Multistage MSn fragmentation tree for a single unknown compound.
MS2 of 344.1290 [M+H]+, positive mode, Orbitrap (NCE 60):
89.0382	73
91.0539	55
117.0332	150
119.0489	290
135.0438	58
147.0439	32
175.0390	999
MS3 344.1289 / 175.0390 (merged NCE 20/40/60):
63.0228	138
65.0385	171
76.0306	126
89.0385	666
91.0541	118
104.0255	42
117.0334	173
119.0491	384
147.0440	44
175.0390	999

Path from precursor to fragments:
C19H19FNO4+, minus C9H12FNO gives C10H7O3+
{"formula": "C19H18FNO4", "smiles": "COc1cccc2cc(C(=O)NCC(OC)c3cccc(F)c3)oc12"}
